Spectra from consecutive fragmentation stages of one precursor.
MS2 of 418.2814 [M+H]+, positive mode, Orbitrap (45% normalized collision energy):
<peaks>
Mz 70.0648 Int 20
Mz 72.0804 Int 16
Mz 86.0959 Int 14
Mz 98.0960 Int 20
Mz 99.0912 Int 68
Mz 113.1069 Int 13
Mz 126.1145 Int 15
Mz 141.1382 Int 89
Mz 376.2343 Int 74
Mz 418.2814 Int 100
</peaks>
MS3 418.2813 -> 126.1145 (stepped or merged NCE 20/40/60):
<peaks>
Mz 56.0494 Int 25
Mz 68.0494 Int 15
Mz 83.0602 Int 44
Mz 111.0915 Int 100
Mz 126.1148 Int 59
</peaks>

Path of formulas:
C22H36N5O3+ -(C15H22N3O3)-> C7H14N2+
Q: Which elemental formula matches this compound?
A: C22H35N5O3
Q: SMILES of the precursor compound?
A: c1c(N2CCC(OCC#CCN3CCN(C(C)C)CC3)CC2)n(C)c(=O)n(C)c1=O
